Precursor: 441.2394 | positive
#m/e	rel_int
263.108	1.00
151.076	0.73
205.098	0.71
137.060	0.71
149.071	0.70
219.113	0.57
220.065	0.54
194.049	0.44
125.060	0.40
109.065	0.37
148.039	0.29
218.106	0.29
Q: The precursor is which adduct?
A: [M+H]+
Q: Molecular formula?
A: C25H32N2O5
Q: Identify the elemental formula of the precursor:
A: C25H33N2O5+
Q: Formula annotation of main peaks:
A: 219.113 C12H15N2O2+, 205.098 C11H13N2O2+, 151.076 C9H11O2+, 137.060 C8H9O2+, 125.060 C7H9O2+
Q: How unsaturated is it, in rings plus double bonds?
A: 11
Q: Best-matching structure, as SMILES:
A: COc1cccc(OCC(=O)Nc2ccc3c(c2)N(CCC(C)C)C(=O)C(C)(C)CO3)c1
Q: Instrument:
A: Orbitrap ID-X
Q: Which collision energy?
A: NCE 60
